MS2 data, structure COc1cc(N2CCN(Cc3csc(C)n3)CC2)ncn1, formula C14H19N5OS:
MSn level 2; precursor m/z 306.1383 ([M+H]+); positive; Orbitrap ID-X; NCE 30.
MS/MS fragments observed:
strong (>30%): 112.0215 [C5H6NS+] 152.0818 [C7H10N3O+]
medium (5-30%): 111.0553 [C5H7N2O+] 178.0976 [C9H12N3O+] 306.1385 [C14H20N5OS+]
weak (<5%): 130.0321 155.0638 [C7H11N2S+] 193.1085 [C9H13N4O+] 263.0961 [C12H15N4OS+]
